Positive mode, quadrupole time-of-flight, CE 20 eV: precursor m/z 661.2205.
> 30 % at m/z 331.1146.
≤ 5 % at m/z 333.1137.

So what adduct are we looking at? [2M+H]+. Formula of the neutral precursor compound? C14H22N2O3S2. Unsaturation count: 5.
